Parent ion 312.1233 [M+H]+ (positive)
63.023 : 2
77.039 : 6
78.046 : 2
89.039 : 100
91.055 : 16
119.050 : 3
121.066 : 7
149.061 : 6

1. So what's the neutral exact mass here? 311.1158
2. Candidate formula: C18H17NO4
3. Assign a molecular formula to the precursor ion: C18H18NO4+
4. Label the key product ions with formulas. 149.061 C9H9O2+, 121.066 C8H9O+, 91.055 C7H7+, 89.039 C7H5+, 77.039 C6H5+
5. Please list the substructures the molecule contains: carboxylic acid; amide; methoxy; benzene ring
6. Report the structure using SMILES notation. COCc1cccc(C(=O)N2CC(C(=O)O)c3ccccc32)c1
7. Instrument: Bruker timsTOF Pro 2
8. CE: 60 eV
9. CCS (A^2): 172.8
